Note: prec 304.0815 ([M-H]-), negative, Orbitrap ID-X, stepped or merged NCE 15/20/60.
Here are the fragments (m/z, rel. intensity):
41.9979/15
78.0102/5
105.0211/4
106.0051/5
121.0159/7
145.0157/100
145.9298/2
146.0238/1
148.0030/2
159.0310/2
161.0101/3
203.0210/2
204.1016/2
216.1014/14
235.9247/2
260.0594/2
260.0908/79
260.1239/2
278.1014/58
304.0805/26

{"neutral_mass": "305.0899", "neutral_losses": "CO2 (carbon dioxide) to 260.0908", "diagnostic_ions": "41.9979 = cyanate", "formula": "C15H15NO6", "rdbe": "9", "class": "Carboxylic acids and derivatives / Amino acids, peptides, and analogues", "smiles": "CC(C)CC(C(=O)O)N1C(=O)c2ccc(C(=O)O)cc2C1=O"}
